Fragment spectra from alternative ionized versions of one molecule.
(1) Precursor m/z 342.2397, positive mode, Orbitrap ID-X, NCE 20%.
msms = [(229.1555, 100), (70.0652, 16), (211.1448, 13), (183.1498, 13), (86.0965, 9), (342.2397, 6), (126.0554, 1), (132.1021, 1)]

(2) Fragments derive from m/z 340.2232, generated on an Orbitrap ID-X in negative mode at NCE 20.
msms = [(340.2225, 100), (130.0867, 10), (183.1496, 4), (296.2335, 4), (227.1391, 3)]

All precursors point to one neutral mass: 341.2324 from 342.2397 as [M+H]+, 341.2305 from 340.2232 as [M-H]-.
1. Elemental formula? C17H31N3O4
2. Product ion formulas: from the [M+H]+ precursor, 229.1555 C11H21N2O3+; 211.1448 C11H19N2O2+; 183.1498 C10H19N2O+; 86.0965 C5H12N+; 70.0652 C4H8N+
3. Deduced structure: CCC(C)C(N)C(=O)N1CCCC1C(=O)NC(C(=O)O)C(C)CC
4. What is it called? diprotin A
